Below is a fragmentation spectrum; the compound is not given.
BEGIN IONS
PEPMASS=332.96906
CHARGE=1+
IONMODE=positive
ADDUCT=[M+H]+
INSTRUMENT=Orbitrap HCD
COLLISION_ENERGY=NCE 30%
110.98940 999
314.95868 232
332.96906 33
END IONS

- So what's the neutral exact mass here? 331.9619
- What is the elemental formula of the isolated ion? C14H10BrN2OS+
- Write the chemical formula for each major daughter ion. 314.95868 C14H8BrN2S+, 110.98940 C5H3OS+
- Assign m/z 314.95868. C14H8BrN2S+
- Characteristic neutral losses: H2O (water) to 314.95868
- What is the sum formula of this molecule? C14H9BrN2OS
- How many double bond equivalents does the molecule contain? 11
- Functional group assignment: amide, benzene ring, pyridine, thiophene, aryl bromide
- In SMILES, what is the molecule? n1cccc2c(Br)ccc(NC(=O)c3cccs3)c12
